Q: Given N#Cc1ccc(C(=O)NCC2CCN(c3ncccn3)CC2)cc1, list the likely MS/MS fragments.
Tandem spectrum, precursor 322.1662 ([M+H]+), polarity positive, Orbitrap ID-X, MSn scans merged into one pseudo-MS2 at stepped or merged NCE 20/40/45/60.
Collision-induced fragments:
51.023 24 C4H3+
53.013 8
74.015 8 C6H2+
75.023 37 C6H3+
76.018 13
81.045 7 C4H5N2+
97.039 31
102.034 23 C7H4N+
108.055 52 C5H6N3+
120.044 18 C7H6NO+
122.071 13 C6H8N3+
130.029 64 C8H4NO+
130.040 49
174.103 9 C10H12N3+
176.118 86 C10H14N3+
322.166 100 C18H20N5O+
